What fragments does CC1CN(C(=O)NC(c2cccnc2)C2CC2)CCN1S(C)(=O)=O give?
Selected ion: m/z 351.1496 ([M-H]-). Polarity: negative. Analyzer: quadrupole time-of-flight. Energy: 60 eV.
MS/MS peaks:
93.997 100 CH4NO2S-
120.012 53 C3H6NO2S-
78.973 25 HNO2S-
78.986 20 CH3O2S-
177.072 13
104.989 7
63.962 4 O2S-
CCS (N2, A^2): 192.6
